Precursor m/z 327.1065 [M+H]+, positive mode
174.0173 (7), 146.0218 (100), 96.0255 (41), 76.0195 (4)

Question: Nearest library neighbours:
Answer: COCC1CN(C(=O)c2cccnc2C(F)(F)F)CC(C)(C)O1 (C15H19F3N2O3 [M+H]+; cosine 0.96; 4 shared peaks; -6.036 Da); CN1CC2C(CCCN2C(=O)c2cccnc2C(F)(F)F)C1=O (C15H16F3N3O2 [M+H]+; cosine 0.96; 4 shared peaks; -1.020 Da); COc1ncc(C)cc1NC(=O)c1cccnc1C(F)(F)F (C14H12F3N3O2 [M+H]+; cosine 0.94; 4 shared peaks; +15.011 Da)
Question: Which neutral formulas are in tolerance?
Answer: C14H13F3N4O2 (+0.5 ppm), C8H19Cl2F3N6 (-2.5 ppm), C13H17F3O6 (+4.6 ppm), C19H18O3S (+4.8 ppm), C16H20ClFN2S (-8.4 ppm); 70 CHNOPSFCl formulas within 10 ppm
Question: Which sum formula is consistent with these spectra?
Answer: C14H13F3N4O2
Question: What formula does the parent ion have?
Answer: C14H14F3N4O2+
Question: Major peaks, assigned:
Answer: 174.0173 C7H3F3NO+, 146.0218 C6H3F3N+
Question: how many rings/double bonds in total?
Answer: 9
Question: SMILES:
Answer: Cc1noc(C2CCN(C(=O)c3cccnc3C(F)(F)F)C2)n1
Question: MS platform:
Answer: Bruker timsTOF Pro 2
Question: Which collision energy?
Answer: 60 eV
Question: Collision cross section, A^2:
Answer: 160.8
